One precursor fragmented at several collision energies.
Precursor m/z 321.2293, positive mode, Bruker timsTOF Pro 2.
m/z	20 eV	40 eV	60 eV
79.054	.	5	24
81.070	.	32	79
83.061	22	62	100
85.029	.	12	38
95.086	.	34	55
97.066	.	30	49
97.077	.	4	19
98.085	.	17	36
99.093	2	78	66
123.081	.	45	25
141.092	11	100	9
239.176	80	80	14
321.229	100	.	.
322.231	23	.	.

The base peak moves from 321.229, C17H29N4O2+, at the lowest energy to 83.061, C4H7N2+, at the highest.
{"adduct": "[M+H]+", "fragments": "239.176 C13H23N2O2+; 141.092 C8H13O2+; 123.081 C8H11O+; 99.093 C5H11N2+; 98.085 C5H10N2+; 97.077 C5H9N2+; 97.066 C6H9O+; 95.086 C7H11+", "formula": "C17H28N4O2", "smiles": "C1(CCC(=O)N2CCN(C)C(c3nccn3C)C2)CCCCO1"}
